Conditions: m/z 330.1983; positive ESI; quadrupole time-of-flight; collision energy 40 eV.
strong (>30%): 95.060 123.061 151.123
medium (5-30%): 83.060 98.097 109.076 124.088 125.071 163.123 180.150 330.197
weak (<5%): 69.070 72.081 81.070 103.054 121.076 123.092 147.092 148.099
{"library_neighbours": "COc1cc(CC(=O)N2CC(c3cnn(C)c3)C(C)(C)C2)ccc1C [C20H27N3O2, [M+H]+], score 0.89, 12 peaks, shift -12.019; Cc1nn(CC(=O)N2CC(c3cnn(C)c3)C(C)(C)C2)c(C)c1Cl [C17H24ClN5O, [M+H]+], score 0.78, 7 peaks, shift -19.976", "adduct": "[M+H]+", "neutral_mass": "329.1903", "formula": "C19H24FN3O", "precursor_ion": "C19H25FN3O+", "fragments": "163.123 C10H15N2+, 151.123 C9H15N2+, 123.061 C8H8F+, 109.076 C6H9N2+, 98.097 C6H12N+, 95.060 C5H7N2+, 83.060 C4H7N2+, 69.070 C5H9+", "rdbe": "9", "groups": "amide, benzene ring, pyrrolidine, pyrazole, aryl fluoride", "smiles": "Cc1ccc(F)c(CC(=O)N2CC(c3cnn(C)c3)C(C)(C)C2)c1"}
